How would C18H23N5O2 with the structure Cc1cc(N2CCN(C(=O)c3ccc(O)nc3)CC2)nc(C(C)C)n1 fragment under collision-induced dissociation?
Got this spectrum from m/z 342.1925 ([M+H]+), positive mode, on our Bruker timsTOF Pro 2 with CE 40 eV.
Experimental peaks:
+ (<5%): 151.1232 [C9H15N2+], 164.1183 [C9H14N3+], 326.1614 [C17H20N5O2+], 165.0658 [C8H9N2O2+], 165.1262, 148.0392 [C8H6NO2+], 327.1651, 137.1080 [C8H13N2+], 150.1159 [C9H14N2+], 205.1472, 162.1032 [C9H12N3+], 163.1106. ++ (5-30%): 152.1189 [C8H14N3+], 70.0651 [C4H8N+], 94.0288 [C5H4NO+]. +++ (>30%): 122.0240 [C6H4NO2+], 221.1768 [C12H21N4+], 191.0823 [C10H11N2O2+], 342.1926 [C18H24N5O2+], 178.1344 [C10H16N3+].
